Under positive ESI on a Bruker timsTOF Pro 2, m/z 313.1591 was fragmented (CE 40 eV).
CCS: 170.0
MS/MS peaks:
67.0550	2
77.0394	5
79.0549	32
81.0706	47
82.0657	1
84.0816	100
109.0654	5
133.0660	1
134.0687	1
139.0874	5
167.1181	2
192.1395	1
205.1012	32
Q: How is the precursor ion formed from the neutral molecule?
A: [M+H]+
Q: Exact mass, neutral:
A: 312.1508
Q: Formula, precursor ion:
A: C15H25N2O3S+
Q: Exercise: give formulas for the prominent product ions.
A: 205.1012 C8H17N2O2S+, 84.0816 C5H10N+, 81.0706 C6H9+
Q: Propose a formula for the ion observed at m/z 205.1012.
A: C8H17N2O2S+
Q: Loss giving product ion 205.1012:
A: C7H8O
Q: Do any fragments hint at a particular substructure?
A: 84.0816 = tetrahydropyridinium (piperidine type)
Q: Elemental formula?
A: C15H24N2O3S
Q: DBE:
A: 5
Q: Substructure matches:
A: amide, sulfonamide, piperidine
Q: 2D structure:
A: O=C(C1CC1C1CC1)N1CCCC(N2CCCS2(=O)=O)C1
